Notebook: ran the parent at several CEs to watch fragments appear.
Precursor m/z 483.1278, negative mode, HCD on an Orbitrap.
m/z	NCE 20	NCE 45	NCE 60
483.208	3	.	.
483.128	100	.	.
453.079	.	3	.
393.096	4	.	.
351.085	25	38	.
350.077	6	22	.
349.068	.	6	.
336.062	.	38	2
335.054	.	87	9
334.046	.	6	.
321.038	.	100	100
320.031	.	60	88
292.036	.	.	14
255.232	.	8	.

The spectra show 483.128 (C25H23O10-) as the strongest signal at low energy, with 321.038 (C18H9O6-) taking its place at high energy.
PRECURSOR_TYPE: [M-H]-. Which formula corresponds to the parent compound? C25H24O10. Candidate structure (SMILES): COc1c(-c2ccc(O)cc2)cc(OC)c2c1oc1cc(O)c(OC3OC(CO)C(O)C3O)cc12.
